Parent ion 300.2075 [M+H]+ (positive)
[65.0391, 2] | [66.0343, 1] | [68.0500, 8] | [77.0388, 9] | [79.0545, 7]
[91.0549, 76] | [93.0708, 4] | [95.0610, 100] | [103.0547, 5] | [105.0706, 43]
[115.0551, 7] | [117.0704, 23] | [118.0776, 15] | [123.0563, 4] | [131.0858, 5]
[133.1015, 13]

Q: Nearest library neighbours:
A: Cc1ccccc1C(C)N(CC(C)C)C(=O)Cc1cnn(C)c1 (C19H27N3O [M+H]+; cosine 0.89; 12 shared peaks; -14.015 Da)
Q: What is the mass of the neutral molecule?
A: 299.1998
Q: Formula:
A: C18H25N3O
Q: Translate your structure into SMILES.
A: CC(C)c1ccc(CCCNC(=O)Cc2cnn(C)c2)cc1
Q: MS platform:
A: Bruker timsTOF Pro 2
Q: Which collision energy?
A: 60 eV
Q: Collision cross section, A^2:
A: 179.9
